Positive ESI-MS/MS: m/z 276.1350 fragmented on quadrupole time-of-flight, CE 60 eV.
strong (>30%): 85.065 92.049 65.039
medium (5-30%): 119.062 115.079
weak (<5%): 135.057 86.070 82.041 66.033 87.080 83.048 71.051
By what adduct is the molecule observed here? [M+H]+
Candidate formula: C14H17N3O3
Structure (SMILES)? COC1(c2nc(-c3cccc(C)n3)no2)CCOCC1
